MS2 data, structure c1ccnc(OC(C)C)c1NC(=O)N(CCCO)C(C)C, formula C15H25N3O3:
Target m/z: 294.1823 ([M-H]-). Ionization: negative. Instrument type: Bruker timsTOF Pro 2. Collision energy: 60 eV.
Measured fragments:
pico 135.020 intens. 100 / pico 108.034 intens. 98 / pico 109.041 intens. 66 / pico 107.025 intens. 7 / pico 94.031 intens. 6
CCS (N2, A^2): 173.1
